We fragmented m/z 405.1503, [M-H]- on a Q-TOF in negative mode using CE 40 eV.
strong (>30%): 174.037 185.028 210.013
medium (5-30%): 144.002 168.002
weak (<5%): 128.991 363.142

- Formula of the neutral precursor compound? C20H24ClFN4O2
- What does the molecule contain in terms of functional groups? amide; lactam; benzene ring; pyrazole; aryl fluoride; aryl chloride
- Which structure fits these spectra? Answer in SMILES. Cc1nn(C(C)C)c(C)c1CC(=O)NC1CC(=O)N(c2ccc(Cl)c(F)c2)C1
